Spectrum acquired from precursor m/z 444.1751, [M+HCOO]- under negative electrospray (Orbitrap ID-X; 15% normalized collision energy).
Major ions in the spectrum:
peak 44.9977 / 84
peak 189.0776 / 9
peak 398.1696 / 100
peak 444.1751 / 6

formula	C19H24F3N3O3
fragments	398.1696 C19H23F3N3O3-
neutral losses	CH2O2 (formic acid from the adduct) to 398.1696
smiles	CC(C)N(CC(N)=O)C(=O)C1CCN(C(=O)c2ccc(C(F)(F)F)cc2)CC1
